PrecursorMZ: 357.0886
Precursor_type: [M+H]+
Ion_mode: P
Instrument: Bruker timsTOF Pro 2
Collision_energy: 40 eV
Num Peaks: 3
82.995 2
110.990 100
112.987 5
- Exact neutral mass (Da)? 356.0806
- Formulas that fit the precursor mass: C9H15F3N8S2 (0.0 ppm), C16H15F3N2O2S (+1.9 ppm), C10H16Cl2F2N8 (-8.4 ppm); 135 CHNOPSFCl formulas within 10 ppm
- Empirical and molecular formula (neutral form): C16H15F3N2O2S
- Top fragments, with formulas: 110.990 C5H3OS+
- Proposed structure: O=C(Nc1cc(C(F)(F)F)ccc1N1CCOCC1)c1cccs1
